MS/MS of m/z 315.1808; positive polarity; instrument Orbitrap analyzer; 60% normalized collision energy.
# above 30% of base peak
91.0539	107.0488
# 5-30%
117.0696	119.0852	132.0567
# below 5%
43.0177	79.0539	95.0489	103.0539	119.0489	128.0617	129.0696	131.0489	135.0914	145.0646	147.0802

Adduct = [M+H]+
Neutral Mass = 314.1743
Precursor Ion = C17H23N4O2+
Fragments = 128.0617 C10H8+, 119.0852 C9H11+, 117.0696 C9H9+, 107.0488 C7H7O+, 91.0539 C7H7+
Diagnostic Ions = 91.0539 = benzyl/tropylium
Formula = C17H22N4O2
Rdbe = 9
Groups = tertiary amine; benzene ring; morpholine
Smiles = c1ccc(OC2CC2)c(Cn2cc(CN3CCOCC3)nn2)c1
